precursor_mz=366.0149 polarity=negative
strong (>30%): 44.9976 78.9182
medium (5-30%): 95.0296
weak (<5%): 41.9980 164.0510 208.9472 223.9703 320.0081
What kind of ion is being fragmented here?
[M+HCOO]-
Determine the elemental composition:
C15H13BrFNO
Identify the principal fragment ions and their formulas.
95.0296 C6H4F-, 78.9182 Br-
Key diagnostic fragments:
78.9182 = bromide
Predicted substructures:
amide; benzene ring; aryl fluoride; aryl bromide
Report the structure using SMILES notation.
CC(NC(=O)c1ccc(F)cc1)c1ccc(Br)cc1
Instrument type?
Orbitrap ID-X
Collision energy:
60% (normalized)
